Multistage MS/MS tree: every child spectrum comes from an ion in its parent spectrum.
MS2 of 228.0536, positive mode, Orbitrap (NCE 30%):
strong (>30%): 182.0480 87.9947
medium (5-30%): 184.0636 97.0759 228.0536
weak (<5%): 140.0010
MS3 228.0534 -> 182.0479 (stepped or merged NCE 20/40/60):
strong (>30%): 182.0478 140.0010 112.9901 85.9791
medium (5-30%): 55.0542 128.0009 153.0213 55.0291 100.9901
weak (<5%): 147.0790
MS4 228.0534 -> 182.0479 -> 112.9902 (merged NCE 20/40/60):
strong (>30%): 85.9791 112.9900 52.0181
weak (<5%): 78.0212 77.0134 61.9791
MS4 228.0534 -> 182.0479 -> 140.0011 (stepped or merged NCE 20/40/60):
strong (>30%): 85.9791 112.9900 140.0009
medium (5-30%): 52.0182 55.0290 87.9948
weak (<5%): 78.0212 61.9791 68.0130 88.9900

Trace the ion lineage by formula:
C9H11ClN3O2+ -(CH2O2)-> C8H9ClN3+ -(C4H7N)-> C4H2ClN2+
C9H11ClN3O2+ -(CH2O2)-> C8H9ClN3+ -(C3H6)-> C5H3ClN3+
Adduct:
[M+H]+
Which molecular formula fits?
C9H10ClN3O2
Can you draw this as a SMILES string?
c1(Cl)cnc(N2CCCC2)nc1C(=O)O
